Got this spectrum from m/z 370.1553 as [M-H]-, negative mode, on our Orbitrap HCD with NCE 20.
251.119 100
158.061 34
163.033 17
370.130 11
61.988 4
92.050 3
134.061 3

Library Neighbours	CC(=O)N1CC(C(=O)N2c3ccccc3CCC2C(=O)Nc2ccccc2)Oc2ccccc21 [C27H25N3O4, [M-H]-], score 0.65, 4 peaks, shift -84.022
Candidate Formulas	C16H31Cl2NO4 (-1.2 ppm), C23H21N3O2 (-2.2 ppm), C15H23ClFN7O (-2.9 ppm), C17H26ClF4NO (-3.6 ppm); 37 CHNOPSFCl formulas within 5 ppm
Formula	C23H21N3O2
Precursor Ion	C23H20N3O2-
Groups	amide, lactam, aniline nitrogen, benzene ring
Smiles	CC1(CC(=O)Nc2ccccc2)Nc2ccccc2C(=O)N1c1ccccc1
